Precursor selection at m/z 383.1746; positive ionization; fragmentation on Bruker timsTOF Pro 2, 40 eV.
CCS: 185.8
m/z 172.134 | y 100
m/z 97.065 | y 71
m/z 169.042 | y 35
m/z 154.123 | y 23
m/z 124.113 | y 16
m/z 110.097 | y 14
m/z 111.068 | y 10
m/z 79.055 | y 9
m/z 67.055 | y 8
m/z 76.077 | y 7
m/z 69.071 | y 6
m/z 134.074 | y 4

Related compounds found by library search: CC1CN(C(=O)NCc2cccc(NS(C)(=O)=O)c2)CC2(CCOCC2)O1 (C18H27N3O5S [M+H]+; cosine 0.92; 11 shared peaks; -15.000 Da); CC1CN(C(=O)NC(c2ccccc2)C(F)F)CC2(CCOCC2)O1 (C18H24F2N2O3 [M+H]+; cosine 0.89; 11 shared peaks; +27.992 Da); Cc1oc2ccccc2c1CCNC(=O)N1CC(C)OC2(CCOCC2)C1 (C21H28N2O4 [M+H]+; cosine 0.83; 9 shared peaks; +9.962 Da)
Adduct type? [M+H]+
Candidate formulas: C17H23F5N2O2 (-1.7 ppm), C19H27ClN2O4 (+3.6 ppm), C20H28ClFN2S (+7.2 ppm), C19H24F2N2O4 (-8.1 ppm), C20H30O3S2 (+9.6 ppm); 90 CHNOPSFCl formulas within 10 ppm
Which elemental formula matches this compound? C19H27ClN2O4
Which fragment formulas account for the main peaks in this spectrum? 172.134 C9H18NO2+; 169.042 C9H10ClO+; 97.065 C6H9O+
Q: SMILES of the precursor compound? COc1ccc(CCNC(=O)N2CC(C)OC3(CCOCC3)C2)c(Cl)c1
